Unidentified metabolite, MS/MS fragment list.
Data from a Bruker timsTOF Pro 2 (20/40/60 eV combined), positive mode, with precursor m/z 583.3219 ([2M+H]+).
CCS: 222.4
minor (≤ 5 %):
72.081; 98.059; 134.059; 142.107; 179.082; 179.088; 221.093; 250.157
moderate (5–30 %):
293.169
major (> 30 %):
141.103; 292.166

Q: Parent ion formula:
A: C30H43N6O6+
Q: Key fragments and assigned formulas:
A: 292.166 C15H22N3O3+; 141.103 C7H13N2O+; 98.059 C5H8NO+
Q: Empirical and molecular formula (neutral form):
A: C15H21N3O3
Q: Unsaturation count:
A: 7
Q: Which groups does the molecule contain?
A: amide, urea, benzene ring, pyrrolidine
Q: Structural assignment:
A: O=C(NCCOc1cccc(NC(C)=O)c1)N1CCCC1
